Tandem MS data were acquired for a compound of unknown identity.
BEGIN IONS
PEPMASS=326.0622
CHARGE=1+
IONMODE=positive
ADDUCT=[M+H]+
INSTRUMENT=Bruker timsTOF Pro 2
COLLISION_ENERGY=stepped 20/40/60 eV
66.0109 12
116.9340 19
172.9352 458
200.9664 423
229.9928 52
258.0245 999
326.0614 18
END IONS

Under [M+H]+, neutral M equals 326.0622 - 1.0073 = 325.0549 Da.
Elemental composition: C12H16BrN5O, +3.4 ppm, RDBE 7.
Reading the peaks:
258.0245 C9H13BrN3O+, loss of C3H4N2
229.9928 C7H9BrN3O+, loss of C5H8N2
200.9664 C6H6BrN2O+, loss of C6H11N3
172.9352 C4H2BrN2O+, loss of C8H15N3
Substructure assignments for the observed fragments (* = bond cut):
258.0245 *CCN(C)C(=O)c1nn(CC)cc1Br
229.9928 *N(C)C(=O)c1nn(CC)cc1Br
200.9664 *C(=O)c1nn(CC)cc1Br
172.9352 *C(=O)c1nn(*)cc1Br
Solution: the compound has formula C12H16BrN5O and SMILES CCn1cc(Br)c(C(=O)N(C)CCn2cccn2)n1.
